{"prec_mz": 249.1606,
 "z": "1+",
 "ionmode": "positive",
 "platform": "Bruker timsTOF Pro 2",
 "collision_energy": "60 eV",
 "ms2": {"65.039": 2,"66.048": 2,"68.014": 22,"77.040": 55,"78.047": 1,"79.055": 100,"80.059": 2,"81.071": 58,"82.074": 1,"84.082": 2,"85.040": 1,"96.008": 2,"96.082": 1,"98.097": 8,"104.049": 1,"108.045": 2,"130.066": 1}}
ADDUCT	[M+H]+
FORMULA	C14H20N2O2
SMILES	CC(C)(C)c1nocc1C(=O)N1C2CCC1CC2
NAME	7-(3-tert-butyl-1,2-oxazole-4-carbonyl)-7-azabicyclo[2.2.1]heptane
